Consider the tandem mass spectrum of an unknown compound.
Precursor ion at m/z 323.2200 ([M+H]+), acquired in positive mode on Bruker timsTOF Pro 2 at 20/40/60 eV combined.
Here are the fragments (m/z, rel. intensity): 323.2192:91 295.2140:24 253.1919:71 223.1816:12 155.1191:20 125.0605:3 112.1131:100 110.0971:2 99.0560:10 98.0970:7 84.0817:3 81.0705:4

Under [M+H]+, neutral M equals 323.2200 - 1.0073 = 322.2127 Da.
Formula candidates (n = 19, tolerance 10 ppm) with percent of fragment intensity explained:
C12H27FN6O3 -0.4 ppm, 99%
C15H26N6O2 +3.1 ppm, 100%
C10H27ClN10 +5.8 ppm, 95%
In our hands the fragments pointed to C15H26N6O2: +3.1 ppm, RDBE 6.
Interpreting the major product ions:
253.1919 C14H25N2O2+, loss of CH2N4
223.1816 C13H23N2O+, loss of C2H4N4O
155.1191 C8H15N2O+, loss of C7H12N4O
112.1131 C7H14N+, loss of C8H13N5O2
99.0560 C4H7N2O+, loss of C11H20N4O
Compound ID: N-{[(2S,5S)-1,5-dimethylpyrrolidin-2-yl]methyl}-2-[4-(1H-1,2,3,4-tetrazol-1-yl)oxan-4-yl]acetamide; molecular formula C15H26N6O2; SMILES CC1CCC(CNC(=O)CC2(n3cnnn3)CCOCC2)N1C
